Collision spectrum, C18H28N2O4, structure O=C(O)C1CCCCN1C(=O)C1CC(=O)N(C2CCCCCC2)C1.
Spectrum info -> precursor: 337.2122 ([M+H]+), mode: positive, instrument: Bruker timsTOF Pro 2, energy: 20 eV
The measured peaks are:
84.082 / 0.03; 126.128 / 0.23; 130.087 / 0.12; 195.113 / 0.22; 212.093 / 0.37; 223.109 / 0.10; 241.119 / 1.00; 337.213 / 0.90
